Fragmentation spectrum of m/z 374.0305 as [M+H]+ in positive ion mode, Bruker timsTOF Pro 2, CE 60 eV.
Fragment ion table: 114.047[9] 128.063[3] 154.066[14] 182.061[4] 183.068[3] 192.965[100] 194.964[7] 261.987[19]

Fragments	261.987 C12H9BrNO+; 182.061 C12H8NO+
Formula	C17H13BrFN3O
Smiles	Cn1c(C(=O)Nc2ccncc2F)ccc1-c1ccccc1Br
